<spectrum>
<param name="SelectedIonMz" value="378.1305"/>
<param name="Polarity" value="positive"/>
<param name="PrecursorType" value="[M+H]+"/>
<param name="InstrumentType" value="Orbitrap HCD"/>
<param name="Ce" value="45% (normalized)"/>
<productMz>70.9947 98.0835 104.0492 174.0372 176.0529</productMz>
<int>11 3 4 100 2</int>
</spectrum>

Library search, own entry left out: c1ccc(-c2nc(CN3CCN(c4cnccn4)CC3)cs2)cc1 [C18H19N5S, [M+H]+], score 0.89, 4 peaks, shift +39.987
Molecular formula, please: C18H23N3O2S2
SMILES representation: O=S(=O)(C1CC1)N1CCCN(Cc2csc(-c3ccccc3)n2)CC1
